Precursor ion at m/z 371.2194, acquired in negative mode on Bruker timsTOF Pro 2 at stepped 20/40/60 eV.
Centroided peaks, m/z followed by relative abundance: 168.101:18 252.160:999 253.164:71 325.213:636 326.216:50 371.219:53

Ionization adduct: [M+HCOO]-
Formula: C17H30N2O4
What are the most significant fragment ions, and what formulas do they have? 325.213 C17H29N2O4-, 252.160 C14H22NO3-
Sum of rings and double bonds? 4
Identify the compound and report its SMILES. CNC(=O)CC1(O)CCCN(C(=O)C(C)(C)C2CCOCC2)C1
